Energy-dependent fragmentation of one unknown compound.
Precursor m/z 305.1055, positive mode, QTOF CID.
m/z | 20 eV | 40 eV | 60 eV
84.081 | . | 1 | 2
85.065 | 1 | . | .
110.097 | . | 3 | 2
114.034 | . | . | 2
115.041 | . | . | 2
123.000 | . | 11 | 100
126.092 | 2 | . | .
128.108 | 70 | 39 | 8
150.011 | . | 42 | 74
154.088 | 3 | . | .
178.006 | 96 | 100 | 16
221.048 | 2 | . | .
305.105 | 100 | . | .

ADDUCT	[M+H]+
FORMULA	C16H17ClN2O2
SMILES	C1CN(C(=O)c2[nH]c3ccccc3c2Cl)C2CCCC2O1
